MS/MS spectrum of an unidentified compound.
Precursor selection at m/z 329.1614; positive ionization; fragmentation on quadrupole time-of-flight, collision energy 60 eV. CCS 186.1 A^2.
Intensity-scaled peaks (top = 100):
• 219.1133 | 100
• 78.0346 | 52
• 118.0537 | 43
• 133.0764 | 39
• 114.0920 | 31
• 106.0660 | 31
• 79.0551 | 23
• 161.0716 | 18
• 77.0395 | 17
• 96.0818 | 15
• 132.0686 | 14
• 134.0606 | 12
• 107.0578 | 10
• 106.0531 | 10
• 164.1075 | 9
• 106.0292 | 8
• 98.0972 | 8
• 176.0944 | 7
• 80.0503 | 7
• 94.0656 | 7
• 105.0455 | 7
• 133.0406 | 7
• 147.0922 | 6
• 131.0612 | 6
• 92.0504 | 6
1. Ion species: [M+H]+
2. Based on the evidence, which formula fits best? C17H20N4O3
3. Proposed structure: C1(C)CN(c2ccc(C(=O)Nc3ncccc3O)cn2)CC(C)O1
4. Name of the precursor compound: 6-(2,6-dimethylmorpholin-4-yl)-N-(3-hydroxypyridin-2-yl)pyridine-3-carboxamide
